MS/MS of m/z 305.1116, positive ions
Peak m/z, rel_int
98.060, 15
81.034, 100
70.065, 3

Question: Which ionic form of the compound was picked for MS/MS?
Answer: [M+H]+
Question: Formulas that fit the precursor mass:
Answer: C8H21FN4O3S2 (+1.4 ppm), C8H19ClF2N6S (-1.7 ppm), C13H15F3N2O3 (+2.8 ppm), C13H18ClF5 (+8.6 ppm), C11H23F2O3PS (-10.0 ppm); 47 CHNOPSFCl formulas within 10 ppm
Question: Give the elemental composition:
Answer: C13H15F3N2O3
Question: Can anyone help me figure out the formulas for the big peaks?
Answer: 98.060 C5H8NO+; 81.034 C5H5O+; 70.065 C4H8N+
Question: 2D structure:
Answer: CN1C(=O)CCC1C(=O)N(Cc1ccco1)CC(F)(F)F
Question: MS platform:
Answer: Bruker timsTOF Pro 2
Question: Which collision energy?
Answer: 60 eV
Question: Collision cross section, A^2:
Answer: 163.2
